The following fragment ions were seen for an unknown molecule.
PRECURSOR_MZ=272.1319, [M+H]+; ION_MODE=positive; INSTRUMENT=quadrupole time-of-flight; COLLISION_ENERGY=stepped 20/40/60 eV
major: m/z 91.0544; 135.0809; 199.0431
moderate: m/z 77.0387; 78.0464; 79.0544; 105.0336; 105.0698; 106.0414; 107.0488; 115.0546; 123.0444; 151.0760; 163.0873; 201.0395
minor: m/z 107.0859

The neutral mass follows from [M+H]+ as 272.1319 - 1.0073 = 271.1246 Da.
Elemental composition C13H21NO3S (+1.5 ppm, RDBE 4), picked from 16 formulas within 10 ppm.
How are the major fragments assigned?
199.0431 C9H11O3S+, loss of C4H11N
135.0809 C9H11O+, loss of C4H11NO2S
115.0546 C9H7+, loss of C4H15NO3S
106.0414 C7H6O+, loss of C6H16NO2S
105.0698 C8H9+, loss of C5H13NO3S
91.0544 C7H7+, loss of C6H15NO3S
79.0544 C6H7+, loss of C7H15NO3S
78.0464 C6H6+, loss of C7H16NO3S
77.0387 C6H5+, loss of C7H17NO3S; phenyl
Here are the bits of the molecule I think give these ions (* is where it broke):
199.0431 *S(=O)(=O)c1ccc(OCC)c(C)c1
135.0809 *c1ccc(OCC)c(C)c1
106.0414 *Oc1ccc(*)cc1C
91.0544 *c1ccc(*)c(C)c1
Identity: 4-ethoxy-3-methyl-N-(2-methylpropyl)benzene-1-sulfonamide, C13H21NO3S, structure CCOc1ccc(S(=O)(=O)NCC(C)C)cc1C.
